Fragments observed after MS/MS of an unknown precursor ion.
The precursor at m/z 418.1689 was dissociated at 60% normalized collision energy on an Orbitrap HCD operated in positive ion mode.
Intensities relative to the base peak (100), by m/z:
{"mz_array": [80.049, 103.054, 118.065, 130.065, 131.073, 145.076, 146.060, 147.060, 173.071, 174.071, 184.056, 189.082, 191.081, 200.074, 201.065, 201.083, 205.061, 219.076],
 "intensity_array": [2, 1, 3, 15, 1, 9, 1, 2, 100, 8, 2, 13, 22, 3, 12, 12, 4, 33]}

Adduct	[M+H]+
Formula	C23H20FN5O2
Smiles	Cc1c[nH]c(=O)n1-c1cccc(C(=O)N2CCc3c(ncn3-c3ccc(F)cc3)C2)c1
